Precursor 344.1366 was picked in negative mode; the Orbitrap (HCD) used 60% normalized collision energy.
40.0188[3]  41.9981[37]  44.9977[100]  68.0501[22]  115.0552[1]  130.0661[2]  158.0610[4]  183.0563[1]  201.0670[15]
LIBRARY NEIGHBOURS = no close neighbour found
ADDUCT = [M+HCOO]-
FORMULA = C15H17N5O2
SMILES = CCn1nncc1C(=O)N1Cc2ccccc2CC1C(N)=O
